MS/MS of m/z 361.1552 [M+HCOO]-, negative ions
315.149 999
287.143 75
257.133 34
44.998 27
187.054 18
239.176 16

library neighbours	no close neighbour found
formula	C13H24N4O3S
fragments	315.149 C13H23N4O3S-
rdbe	4
smiles	CCC(CC)C1CC(NS(=O)(=O)c2cn(C)nn2)CCO1
instrument	Orbitrap ID-X
collision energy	15% (normalized)
